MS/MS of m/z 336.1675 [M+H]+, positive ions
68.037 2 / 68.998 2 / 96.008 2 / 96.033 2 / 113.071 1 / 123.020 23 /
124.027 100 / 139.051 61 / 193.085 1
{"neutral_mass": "335.1594", "formula": "C15H21N5O4", "fragments": "139.051 C6H7N2O2+, 123.020 C5H3N2O2+", "smiles": "CCn1cc(OC2COCC2NC(=O)c2cnn(C)c2OC)cn1", "instrument": "Bruker timsTOF Pro 2", "collision_energy": "60 eV", "ccs": "174.6"}
